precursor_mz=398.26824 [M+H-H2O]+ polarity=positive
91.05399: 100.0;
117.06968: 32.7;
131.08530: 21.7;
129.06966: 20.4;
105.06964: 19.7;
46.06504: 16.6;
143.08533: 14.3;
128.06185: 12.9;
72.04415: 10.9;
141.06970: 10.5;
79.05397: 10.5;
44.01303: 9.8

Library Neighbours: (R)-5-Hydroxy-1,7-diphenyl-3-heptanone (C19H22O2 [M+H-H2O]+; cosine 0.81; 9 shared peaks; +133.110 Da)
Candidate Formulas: C25H37NO4 (-1.8 ppm), C18H37N7O2S (-3.4 ppm), C18H34F5N5 (-4.6 ppm); 19 CHNOPSFCl formulas within 5 ppm
Formula: C25H37NO4
Fragments: 143.08533 C11H11+; 131.08530 C10H11+; 129.06966 C10H9+; 128.06185 C10H8+; 117.06968 C9H9+; 105.06964 C8H9+; 91.05399 C7H7+; 46.06504 C2H8N+
Class: Eicosanoids
Smiles: C1(C=CC(O)CCc2ccccc2)C(O)CC(O)C1CC=CCCCC(=O)NCC
Name: Bimatoprost
Instrument: Orbitrap ID-X
Collision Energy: NCE 60
